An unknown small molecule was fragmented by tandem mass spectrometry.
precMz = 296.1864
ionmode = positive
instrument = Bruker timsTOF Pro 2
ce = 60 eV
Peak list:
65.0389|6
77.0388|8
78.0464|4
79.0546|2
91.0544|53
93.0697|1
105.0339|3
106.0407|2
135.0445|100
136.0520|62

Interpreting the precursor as [M+H]+ gives M = 296.1864 - 1.0073, i.e. 295.1791 Da.
Tolerance 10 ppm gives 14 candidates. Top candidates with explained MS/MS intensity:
C17H21N5 -1.9 ppm, 33%
C16H25NO4 +2.6 ppm, 100%
C14H22FN5O -5.8 ppm, 100%
C17H26FNS +7.2 ppm, 31%
C16H26ClN3 -8.1 ppm, 33%
Fragment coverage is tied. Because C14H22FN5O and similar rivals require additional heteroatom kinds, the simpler C16H25NO4 is chosen (+2.6 ppm; RDBE 5).
Diagnostic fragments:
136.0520 C8H8O2+, loss of C8H18NO2
135.0445 C8H7O2+, loss of C8H19NO2
105.0339 C7H5O+, loss of C9H21NO3
91.0544 C7H7+, loss of C9H19NO4; benzyl/tropylium
78.0464 C6H6+, loss of C10H20NO4
77.0388 C6H5+, loss of C10H21NO4; phenyl
65.0389 C5H5+, loss of C11H21NO4
Assign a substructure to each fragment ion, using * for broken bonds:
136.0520 *c1cccc(OC)c1OC
135.0445 *c1cccc(OC)c1OC
Conclusion: (2S,4S)-1-[(2,3-dimethoxyphenyl)methyl]-4-methoxy-2-(methoxymethyl)pyrrolidine, C16H25NO4, C1C(OC)CC(COC)N1Cc1cccc(OC)c1OC.
